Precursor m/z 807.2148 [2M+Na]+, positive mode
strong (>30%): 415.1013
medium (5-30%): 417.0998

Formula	C18H18F2N4O2S
Instrument	Bruker timsTOF Pro 2
Collision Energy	20/40/60 eV combined
Ccs	272.4
